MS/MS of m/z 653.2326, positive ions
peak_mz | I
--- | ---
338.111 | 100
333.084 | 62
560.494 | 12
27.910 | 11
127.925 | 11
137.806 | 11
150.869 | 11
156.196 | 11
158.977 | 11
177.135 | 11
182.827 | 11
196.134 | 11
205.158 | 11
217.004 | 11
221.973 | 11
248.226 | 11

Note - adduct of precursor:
[2M+Na]+
Computed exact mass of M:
315.1219
What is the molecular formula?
C16H17N3O4
Determine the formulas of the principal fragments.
338.111 C16H17N3NaO4+
Notes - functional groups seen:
amide, benzene ring, pyrazole
Any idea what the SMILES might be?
c12cc(-c3cc(C(=O)NCC4(C)COC4)[nH]n3)ccc1OCO2
MS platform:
Bruker timsTOF Pro 2
Energy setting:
60 eV
Collision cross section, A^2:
243.6
